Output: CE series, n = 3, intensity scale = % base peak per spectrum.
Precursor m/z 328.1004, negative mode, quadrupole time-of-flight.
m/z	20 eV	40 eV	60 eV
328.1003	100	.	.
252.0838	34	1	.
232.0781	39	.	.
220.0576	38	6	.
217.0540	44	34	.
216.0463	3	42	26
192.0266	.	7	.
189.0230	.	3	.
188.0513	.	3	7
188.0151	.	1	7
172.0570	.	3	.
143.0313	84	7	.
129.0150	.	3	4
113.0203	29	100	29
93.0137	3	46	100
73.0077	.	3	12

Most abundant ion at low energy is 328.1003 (C15H16F2NO5-); at high energy it is 93.0137 (C6H2F-).
How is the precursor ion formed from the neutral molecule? [M-H]-. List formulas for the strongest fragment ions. 252.0838 C13H12F2NO2-, 232.0781 C13H11FNO2-, 220.0576 C12H8F2NO-, 216.0463 C12H7FNO2-, 143.0313 C7H5F2O-, 113.0203 C6H3F2-, 93.0137 C6H2F-. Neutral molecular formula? C15H17F2NO5. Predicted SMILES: c1(OC)c(F)ccc(F)c1C(=O)N1CCC(COC)(C(=O)O)C1.
